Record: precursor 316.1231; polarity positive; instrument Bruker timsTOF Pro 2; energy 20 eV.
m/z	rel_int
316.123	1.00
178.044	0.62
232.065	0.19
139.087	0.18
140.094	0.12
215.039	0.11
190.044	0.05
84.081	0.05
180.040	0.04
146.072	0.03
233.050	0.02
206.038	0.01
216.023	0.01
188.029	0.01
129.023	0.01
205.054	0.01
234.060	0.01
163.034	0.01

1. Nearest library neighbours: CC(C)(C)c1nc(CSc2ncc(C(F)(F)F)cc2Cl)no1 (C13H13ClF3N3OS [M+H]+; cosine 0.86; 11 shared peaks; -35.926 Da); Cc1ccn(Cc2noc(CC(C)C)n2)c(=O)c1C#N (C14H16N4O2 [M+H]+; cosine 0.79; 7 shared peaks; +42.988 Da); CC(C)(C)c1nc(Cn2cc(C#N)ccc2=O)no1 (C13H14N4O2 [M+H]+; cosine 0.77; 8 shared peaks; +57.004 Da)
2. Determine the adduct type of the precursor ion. [M+H]+
3. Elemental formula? C15H17N5OS
4. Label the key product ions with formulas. 232.065 C10H10N5S+; 190.044 C9H8N3S+; 178.044 C8H8N3S+; 139.087 C7H11N2O+
5. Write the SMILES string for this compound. CC(C)Cc1nc(CSc2nnc(-c3ccccc3)[nH]2)no1
